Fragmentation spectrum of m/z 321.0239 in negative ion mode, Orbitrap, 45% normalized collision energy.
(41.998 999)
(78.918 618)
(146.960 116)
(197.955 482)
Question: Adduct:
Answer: [M-H]-
Question: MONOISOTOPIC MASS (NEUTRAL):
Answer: 322.0317
Question: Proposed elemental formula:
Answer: C14H15BrN2O2
Question: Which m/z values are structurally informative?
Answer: 78.918 = bromide, 41.998 = cyanate
Question: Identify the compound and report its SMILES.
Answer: O=C(NC1CC(=O)N(C2CC2)C1)c1ccc(Br)cc1
Question: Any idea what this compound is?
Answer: 4-bromo-N-(1-cyclopropyl-5-oxopyrrolidin-3-yl)benzamide
